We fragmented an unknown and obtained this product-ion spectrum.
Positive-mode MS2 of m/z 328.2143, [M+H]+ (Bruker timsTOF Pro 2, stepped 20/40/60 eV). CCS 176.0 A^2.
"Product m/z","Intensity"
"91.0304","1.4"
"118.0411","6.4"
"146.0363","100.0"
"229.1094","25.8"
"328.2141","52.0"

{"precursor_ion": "C18H26N5O+", "fragments": "229.1094 C12H13N4O+; 146.0363 C7H4N3O+; 118.0411 C6H4N3+", "formula": "C18H25N5O", "groups": "amide, tertiary amine, piperidine, pyrrolidine, pyrazole, pyrimidine", "smiles": "CC1CCC(C)N1C1CCCN(C(=O)c2cnn3cccnc23)C1", "name": "3-(2,5-dimethylpyrrolidin-1-yl)-1-{pyrazolo[1,5-a]pyrimidine-3-carbonyl}piperidine"}
